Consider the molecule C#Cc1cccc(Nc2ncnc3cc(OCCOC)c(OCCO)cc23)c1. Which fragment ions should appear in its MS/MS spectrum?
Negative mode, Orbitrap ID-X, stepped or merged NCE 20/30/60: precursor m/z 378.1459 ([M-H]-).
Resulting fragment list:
mid (5-30%): 134.024, 218.071, 247.074, 274.061, 275.069, 276.077, 288.077, 302.092 | high (30-100%): 246.066, 333.110, 334.118, 378.144
